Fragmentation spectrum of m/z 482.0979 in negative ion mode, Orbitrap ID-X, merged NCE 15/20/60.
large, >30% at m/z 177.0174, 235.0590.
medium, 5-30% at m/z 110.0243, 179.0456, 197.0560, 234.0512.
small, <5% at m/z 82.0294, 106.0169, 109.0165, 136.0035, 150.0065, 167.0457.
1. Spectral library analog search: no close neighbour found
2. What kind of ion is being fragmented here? [M-H]-
3. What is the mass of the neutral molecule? 483.1064
4. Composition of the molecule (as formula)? C24H19F2N3O4S
5. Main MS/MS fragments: 110.0243 C5H4NO2-; 109.0165 C5H3NO2-
6. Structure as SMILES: O=C1c2c(O)c(=O)ccn2N(C2c3ccccc3SCc3c2ccc(F)c3F)C2COCCN12
7. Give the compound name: Baloxavir
